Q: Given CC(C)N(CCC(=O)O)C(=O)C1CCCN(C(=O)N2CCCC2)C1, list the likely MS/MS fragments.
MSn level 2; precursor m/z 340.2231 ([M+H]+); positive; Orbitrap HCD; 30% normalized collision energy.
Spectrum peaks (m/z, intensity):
mz,intensity
72.080,199
98.060,111
114.091,81
160.112,159
181.133,56
197.128,184
209.128,999
269.150,117
